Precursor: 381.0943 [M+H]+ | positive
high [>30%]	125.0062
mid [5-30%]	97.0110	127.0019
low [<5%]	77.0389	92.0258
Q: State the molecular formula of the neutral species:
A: C17H20N2O4S2
Q: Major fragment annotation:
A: 125.0062 C6H5OS+, 97.0110 C5H5S+
Q: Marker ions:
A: 77.0389 = phenyl
Q: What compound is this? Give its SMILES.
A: COc1ccc(S(=O)(=O)N2CCN(C(=O)c3sccc3C)CC2)cc1
Q: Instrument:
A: Bruker timsTOF Pro 2
Q: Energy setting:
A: 60 eV
Q: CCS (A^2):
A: 186.3
